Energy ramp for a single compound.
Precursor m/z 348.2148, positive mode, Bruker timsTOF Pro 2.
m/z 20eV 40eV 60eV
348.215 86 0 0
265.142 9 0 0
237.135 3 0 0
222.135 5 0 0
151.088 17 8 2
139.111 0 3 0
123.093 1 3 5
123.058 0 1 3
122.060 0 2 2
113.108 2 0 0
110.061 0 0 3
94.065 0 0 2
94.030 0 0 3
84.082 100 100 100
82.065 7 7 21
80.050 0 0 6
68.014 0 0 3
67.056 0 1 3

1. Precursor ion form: [M+H]+
2. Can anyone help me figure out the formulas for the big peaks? 151.088 C8H11N2O+, 84.082 C5H10N+, 82.065 C5H8N+
3. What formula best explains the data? C16H25N7O2
4. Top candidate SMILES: CC(NC(=O)c1cn(C2CCNCC2)nn1)c1nc(C(C)(C)C)no1
5. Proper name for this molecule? N-[1-(3-tert-butyl-1,2,4-oxadiazol-5-yl)ethyl]-1-(piperidin-4-yl)-1H-1,2,3-triazole-4-carboxamide
